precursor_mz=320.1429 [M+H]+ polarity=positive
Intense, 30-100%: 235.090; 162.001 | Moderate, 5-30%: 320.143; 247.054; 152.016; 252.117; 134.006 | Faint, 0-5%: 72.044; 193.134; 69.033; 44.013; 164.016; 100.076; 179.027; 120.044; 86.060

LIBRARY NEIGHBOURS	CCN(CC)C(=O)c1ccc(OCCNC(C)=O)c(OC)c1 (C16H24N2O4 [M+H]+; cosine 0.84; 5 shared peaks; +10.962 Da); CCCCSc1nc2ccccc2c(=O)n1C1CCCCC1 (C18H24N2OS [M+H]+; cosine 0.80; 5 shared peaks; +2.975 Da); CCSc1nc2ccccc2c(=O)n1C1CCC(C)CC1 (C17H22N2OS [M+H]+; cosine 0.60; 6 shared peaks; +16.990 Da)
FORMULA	C16H21N3O2S
PRECURSOR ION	C16H22N3O2S+
FRAGMENTS	252.117 C12H18N3OS+; 247.054 C12H11N2O2S+; 235.090 C12H15N2OS+; 162.001 C8H4NOS+; 134.006 C7H4NS+
SMILES	CCN(CC)C(=O)c1cccc(NC(=S)NC(=O)C2CC2)c1
INSTRUMENT	Orbitrap ID-X
COLLISION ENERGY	merged NCE 20/30/60
